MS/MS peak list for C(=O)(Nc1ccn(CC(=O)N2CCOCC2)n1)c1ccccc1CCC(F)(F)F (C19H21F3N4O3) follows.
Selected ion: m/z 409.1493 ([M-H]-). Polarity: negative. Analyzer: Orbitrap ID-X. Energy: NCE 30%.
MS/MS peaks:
- s, above 30% of base peak: 176.052 [C10H7FNO-] / 369.139 / 409.152
- m, 5-30%: 156.046 / 179.032 [C10H5F2O-] / 192.078 [C9H10N3O2-] / 221.060 / 235.076 / 236.084 / 300.081 / 349.132 [C19H17N4O3-] / 389.146
